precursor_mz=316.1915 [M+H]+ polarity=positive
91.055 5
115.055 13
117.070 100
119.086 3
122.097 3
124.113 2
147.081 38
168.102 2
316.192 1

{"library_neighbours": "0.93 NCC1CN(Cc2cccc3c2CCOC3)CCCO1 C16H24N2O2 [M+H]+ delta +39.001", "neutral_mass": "315.1834", "formula": "C19H25NO3", "fragments": "147.081 C10H11O+; 117.070 C9H9+; 115.055 C9H7+", "diagnostic_ions": "91.055 = benzyl/tropylium", "groups": "carboxylic acid, tertiary amine, benzene ring, pyrrolidine", "smiles": "O=C(O)C12CCCCC1CN(Cc1cccc3c1CCOC3)C2", "instrument": "Bruker timsTOF Pro 2", "collision_energy": "40 eV", "ccs": "176.3"}
